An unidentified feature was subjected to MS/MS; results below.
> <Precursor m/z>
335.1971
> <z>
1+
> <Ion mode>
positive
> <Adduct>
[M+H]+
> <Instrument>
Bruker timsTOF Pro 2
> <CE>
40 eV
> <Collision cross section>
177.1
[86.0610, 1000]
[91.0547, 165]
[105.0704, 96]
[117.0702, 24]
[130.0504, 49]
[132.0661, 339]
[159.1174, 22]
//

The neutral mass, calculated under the [M+H]+ assumption, is 335.1971 - 1.0073 = 334.1898 Da.
formula_candidates=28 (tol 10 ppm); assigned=C18H26N2O4; error=+1.7 ppm; rdbe=7
Which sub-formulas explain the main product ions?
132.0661 C5H10NO3+, loss of C13H17NO
130.0504 C5H8NO3+, loss of C13H19NO
105.0704 C8H9+, loss of C10H18N2O4
91.0547 C7H7+, loss of C11H20N2O4; benzyl/tropylium
86.0610 C4H8NO+, loss of C14H19NO3
Compound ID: 4-[(2-benzyl-3-methylbutyl)carbamoyl]morpholine-2-carboxylic acid; molecular formula C18H26N2O4; SMILES N(CC(Cc1ccccc1)C(C)C)C(=O)N1CCOC(C(=O)O)C1
Without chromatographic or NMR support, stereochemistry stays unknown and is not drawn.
